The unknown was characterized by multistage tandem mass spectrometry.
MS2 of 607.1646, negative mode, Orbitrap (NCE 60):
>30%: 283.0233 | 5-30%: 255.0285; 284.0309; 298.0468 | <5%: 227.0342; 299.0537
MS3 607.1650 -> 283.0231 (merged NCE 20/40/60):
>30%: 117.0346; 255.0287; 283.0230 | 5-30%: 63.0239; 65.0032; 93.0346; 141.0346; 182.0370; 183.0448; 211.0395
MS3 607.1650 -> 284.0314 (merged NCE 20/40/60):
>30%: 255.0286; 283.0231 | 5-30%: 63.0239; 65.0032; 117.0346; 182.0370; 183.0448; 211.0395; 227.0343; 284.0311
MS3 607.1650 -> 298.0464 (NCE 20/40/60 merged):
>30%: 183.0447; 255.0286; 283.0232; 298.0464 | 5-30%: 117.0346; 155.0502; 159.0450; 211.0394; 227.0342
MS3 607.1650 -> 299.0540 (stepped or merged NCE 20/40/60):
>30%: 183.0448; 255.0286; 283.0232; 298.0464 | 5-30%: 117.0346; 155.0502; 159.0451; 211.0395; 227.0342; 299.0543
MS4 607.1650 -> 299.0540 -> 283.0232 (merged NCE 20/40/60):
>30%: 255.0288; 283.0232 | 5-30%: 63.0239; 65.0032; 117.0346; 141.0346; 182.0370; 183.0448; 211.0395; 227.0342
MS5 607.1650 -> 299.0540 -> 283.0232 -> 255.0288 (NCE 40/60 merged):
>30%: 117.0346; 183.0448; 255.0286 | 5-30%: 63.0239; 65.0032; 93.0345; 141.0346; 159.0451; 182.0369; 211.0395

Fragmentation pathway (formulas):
C28H31O15- -(C13H24O9)-> C15H7O6-
C28H31O15- -(C13H23O9)-> C15H8O6-
C28H31O15- -(C12H21O9)-> C16H10O6-
C28H31O15- -(C12H20O9)-> C16H11O6- -(CH4)-> C15H7O6- -(CO)-> C14H7O5-
Question: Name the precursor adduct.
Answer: [M-H]-
Question: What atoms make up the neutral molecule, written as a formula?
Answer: C28H32O15
Question: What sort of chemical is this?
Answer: Flavonoids / Flavonoid glycosides
Question: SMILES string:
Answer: COc1ccc(-c2oc3cc(OC4OC(C)C(O)C(O)C4O)cc(O)c3c(=O)c2OC2OC(CO)C(O)C(O)C2O)cc1
